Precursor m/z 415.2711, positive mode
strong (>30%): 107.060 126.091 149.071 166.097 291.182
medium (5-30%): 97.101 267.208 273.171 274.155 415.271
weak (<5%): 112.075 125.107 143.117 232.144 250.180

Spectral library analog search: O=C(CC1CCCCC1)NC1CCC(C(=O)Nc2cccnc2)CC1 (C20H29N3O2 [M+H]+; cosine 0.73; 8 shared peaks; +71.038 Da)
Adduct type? [M+H]+
Proposed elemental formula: C23H34N4O3
Please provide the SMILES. CC(=O)Nc1ccc(CNC(=O)C2CCC(NC(=O)CC3CCCCC3)CC2)cn1
MS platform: Orbitrap ID-X
Energy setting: NCE 30
